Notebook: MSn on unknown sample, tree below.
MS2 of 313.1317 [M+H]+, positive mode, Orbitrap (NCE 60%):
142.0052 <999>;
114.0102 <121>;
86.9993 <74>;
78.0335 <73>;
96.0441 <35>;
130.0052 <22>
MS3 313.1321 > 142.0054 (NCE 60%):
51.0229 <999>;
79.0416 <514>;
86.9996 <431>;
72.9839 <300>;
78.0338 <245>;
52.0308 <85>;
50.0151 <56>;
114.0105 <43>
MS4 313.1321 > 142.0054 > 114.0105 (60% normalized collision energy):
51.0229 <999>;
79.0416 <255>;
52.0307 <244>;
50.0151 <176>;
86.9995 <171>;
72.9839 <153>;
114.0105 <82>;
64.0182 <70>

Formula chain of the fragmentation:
C15H22ClN2O3+ -(C9H17NO2)-> C6H5ClNO+ -(CO)-> C5H5ClN+
Formula	C15H21ClN2O3
Smiles	C(C)(C)(C(=O)O)C1CCCN(C(=O)c2cc(Cl)cn2C)C1
